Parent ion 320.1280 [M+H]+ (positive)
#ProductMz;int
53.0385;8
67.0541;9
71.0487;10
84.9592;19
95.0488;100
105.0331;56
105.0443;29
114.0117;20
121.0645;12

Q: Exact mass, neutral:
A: 319.1208
Q: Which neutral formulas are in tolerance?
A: C20H17NO3 (-0.4 ppm), C9H22FN3O6S (-1.9 ppm), C11H23ClFNO6 (+2.9 ppm), C10H23FNO7P (+3.5 ppm), C9H20ClF2N5O3 (-4.9 ppm); 25 CHNOPSFCl formulas within 5 ppm
Q: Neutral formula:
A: C20H17NO3
Q: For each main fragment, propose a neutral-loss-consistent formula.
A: 105.0331 C7H5O+, 95.0488 C6H7O+, 67.0541 C5H7+
Q: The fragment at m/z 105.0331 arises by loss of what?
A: C13H13NO2
Q: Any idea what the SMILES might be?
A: COc1ccccc1Oc1ccc(NC(=O)c2ccccc2)cc1
Q: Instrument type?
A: Orbitrap ID-X
Q: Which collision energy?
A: NCE 60
